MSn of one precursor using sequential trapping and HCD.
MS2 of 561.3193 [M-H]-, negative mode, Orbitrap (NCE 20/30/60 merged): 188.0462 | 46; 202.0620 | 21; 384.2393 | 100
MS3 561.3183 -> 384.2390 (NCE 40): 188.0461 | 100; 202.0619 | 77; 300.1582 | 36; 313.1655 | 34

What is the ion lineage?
C31H41N6O4- -(C10H11NO2)-> C21H30N5O2-
Empirical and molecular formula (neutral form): C31H42N6O4. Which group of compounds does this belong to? Piperazines. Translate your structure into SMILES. COc1cc2c(N3CCN(C(=O)Nc4ccc(OC(C)C)cc4)CC3)ncnc2cc1OCCCN1CCCCC1. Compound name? Tandutinib.
